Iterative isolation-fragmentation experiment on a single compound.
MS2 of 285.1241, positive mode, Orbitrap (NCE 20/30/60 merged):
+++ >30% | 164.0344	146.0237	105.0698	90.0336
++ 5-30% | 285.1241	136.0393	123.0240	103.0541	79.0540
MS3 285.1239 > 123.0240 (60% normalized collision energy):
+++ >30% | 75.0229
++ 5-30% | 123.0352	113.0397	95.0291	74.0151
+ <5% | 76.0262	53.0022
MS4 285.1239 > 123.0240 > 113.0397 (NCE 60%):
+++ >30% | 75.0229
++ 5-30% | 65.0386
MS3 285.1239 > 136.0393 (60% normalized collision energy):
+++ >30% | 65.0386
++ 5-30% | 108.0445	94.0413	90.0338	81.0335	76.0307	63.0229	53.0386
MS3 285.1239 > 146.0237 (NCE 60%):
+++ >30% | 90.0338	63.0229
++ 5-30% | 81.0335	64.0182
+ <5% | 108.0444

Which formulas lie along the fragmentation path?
C16H17N2O3+ -(C9H11NO)-> C7H6NO2+
C16H17N2O3+ -(C8H13NO)-> C8H4NO2+
Ion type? [M+H]+. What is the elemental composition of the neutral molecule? C16H16N2O3. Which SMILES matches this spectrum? O=C(NO)c1cccc(C(=O)NCCc2ccccc2)c1.
